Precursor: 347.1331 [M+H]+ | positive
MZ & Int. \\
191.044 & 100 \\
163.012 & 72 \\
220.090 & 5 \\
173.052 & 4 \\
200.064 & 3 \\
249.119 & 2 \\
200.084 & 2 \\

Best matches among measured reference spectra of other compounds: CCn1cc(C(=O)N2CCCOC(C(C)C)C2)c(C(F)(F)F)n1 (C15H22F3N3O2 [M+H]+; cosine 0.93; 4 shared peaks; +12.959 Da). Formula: C14H17F3N4O3. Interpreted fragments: 191.044 C7H6F3N2O+; 173.052 C7H7F2N2O+; 163.012 C5H2F3N2O+. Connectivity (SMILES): CCn1cc(C(=O)N2CCC3OCC(=O)NC3C2)c(C(F)(F)F)n1. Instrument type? Bruker timsTOF Pro 2. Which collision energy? 40 eV. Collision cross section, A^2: 172.4.
